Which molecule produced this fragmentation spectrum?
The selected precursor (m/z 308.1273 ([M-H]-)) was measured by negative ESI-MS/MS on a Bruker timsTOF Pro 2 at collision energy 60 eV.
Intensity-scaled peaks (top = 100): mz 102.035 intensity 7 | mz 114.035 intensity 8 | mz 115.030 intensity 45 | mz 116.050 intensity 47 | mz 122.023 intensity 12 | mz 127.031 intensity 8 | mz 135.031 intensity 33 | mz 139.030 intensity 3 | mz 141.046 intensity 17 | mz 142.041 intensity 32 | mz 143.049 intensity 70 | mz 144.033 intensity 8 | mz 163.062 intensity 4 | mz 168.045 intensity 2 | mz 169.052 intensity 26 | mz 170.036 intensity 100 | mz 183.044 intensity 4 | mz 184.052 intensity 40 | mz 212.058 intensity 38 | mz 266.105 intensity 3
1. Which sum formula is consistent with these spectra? C15H15N7O
2. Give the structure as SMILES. O=C(Nc1nnc2n1CCCC2)c1cccc(-c2ncn[nH]2)c1
